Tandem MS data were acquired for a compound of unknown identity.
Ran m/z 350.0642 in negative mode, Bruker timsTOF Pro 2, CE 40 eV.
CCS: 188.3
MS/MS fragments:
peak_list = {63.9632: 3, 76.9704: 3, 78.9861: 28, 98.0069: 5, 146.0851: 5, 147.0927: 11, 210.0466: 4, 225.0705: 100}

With [M-H]- as the ion type, we get M = 350.0642 + 1.0073 = 351.0715.
Exam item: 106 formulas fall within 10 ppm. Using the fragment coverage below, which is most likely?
C10H20F2NO6PS -0.6 ppm, 100%
C15H17N3O3S2 +1.0 ppm, 100%
C11H20ClF2NO5S -1.1 ppm, 100%
C8H23ClN5O2PS2 -1.3 ppm, 100%
C10H12F3N7O2S -3.0 ppm, 100%
Equal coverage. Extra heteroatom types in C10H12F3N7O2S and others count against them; C15H17N3O3S2 stands (+1.0 ppm, RDBE 9).
Main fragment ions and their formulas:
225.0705 C10H13N2O2S-, loss of C5H3NOS
210.0466 C9H10N2O2S-, loss of C6H6NOS
147.0927 C9H11N2-, loss of C6H5NO3S2
146.0851 C9H10N2-, loss of C6H6NO3S2
98.0069 C4H4NS-, loss of C11H12N2O3S
78.9861 CH3O2S-, loss of C14H13N3OS
76.9704 CHO2S-, loss of C14H15N3OS
Substructure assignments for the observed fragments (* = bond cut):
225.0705 *N1CCc2c(cccc2NS(C)(=O)=O)C1
210.0466 *N1CCc2c(cccc2NS(*)(=O)=O)C1
147.0927 *Nc1cccc2c1CCN(*)C2
146.0851 *Nc1cccc2c1CCN(*)C2
Taken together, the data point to 5-methanesulfonamido-N-(thiophen-3-yl)-1,2,3,4-tetrahydroisoquinoline-2-carboxamide (C15H17N3O3S2; CS(=O)(=O)Nc1cccc2c1CCN(C(=O)Nc1ccsc1)C2).
